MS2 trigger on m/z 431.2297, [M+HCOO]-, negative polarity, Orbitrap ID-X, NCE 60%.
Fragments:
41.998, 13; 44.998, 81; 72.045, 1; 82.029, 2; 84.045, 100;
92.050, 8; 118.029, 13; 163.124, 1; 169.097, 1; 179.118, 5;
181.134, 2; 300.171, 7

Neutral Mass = 386.2318
Precursor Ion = C22H31N4O5-
Fragments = 300.171 C17H22N3O2-; 179.118 C10H15N2O-; 118.029 C7H4NO-; 92.050 C6H6N-; 84.045 C4H6NO-; 41.998 CNO-
Diagnostic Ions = 41.998 = cyanate
Formula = C21H30N4O3
Rdbe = 9
Groups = amide, lactam, urea, benzene ring, piperidine
Smiles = CN(CC1CCN(C(=O)Nc2ccccc2)CC1)C(=O)CCN1CCCC1=O
